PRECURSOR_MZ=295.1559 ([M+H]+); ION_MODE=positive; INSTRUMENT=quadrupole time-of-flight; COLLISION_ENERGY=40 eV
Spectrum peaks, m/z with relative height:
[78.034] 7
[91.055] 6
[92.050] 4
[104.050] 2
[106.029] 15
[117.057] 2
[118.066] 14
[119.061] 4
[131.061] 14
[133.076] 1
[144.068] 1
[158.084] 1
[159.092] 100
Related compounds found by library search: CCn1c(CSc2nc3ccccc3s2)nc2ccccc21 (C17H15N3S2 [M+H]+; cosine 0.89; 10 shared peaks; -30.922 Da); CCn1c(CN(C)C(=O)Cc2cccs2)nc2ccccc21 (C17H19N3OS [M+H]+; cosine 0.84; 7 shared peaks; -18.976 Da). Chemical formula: C17H18N4O. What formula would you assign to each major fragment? 159.092 C10H11N2+, 131.061 C8H7N2+, 106.029 C6H4NO+. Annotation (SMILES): CCn1c(CN(C)C(=O)c2cccnc2)nc2ccccc21.
